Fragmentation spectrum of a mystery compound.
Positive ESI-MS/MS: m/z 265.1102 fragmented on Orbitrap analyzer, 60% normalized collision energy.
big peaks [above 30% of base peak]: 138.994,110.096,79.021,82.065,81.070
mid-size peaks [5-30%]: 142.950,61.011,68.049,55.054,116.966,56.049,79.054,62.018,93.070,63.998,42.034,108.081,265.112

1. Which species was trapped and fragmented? [M+H]+
2. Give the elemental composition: C14H17ClN2O
3. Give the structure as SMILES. O=C(NC1CN2CCC1CC2)c1ccc(Cl)cc1
